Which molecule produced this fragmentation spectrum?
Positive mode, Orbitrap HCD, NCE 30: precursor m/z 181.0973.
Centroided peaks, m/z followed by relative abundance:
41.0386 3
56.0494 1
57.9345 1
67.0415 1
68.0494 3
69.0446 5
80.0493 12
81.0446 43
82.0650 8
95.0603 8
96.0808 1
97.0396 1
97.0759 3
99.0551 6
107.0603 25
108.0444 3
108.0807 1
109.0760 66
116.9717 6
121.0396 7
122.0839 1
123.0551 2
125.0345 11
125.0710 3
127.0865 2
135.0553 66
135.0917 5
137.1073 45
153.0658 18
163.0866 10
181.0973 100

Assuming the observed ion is [M+H]+, M is 181.0973 - 1.0073 = 180.0900 Da.
No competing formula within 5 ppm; C9H12N2O2 fits at +0.8 ppm with RDBE 5.
What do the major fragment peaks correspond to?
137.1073 C8H13N2+, loss of carbon dioxide (CO2)
135.0553 C7H7N2O+, loss of C2H6O
109.0760 C6H9N2+, loss of C3H4O2
107.0603 C6H7N2+, loss of C3H6O2 (methyl acetate or propionic acid)
81.0446 C4H5N2+, loss of C5H8O2
These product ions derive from CCn1ncc(C(=O)O)c1C1CC1, molecular formula C9H12N2O2.
